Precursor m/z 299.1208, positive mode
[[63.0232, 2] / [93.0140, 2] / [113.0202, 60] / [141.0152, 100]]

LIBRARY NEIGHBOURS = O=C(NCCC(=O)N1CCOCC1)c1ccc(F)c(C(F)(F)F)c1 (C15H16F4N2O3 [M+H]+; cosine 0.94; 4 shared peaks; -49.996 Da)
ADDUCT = [M+H]+
FORMULA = C14H16F2N2O3
FRAGMENTS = 141.0152 C7H3F2O+; 113.0202 C6H3F2+
SMILES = N1(C(C)C(=O)O)CCN(C(=O)c2c(F)cccc2F)CC1
INSTRUMENT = Bruker timsTOF Pro 2
COLLISION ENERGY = 60 eV
CCS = 167.3
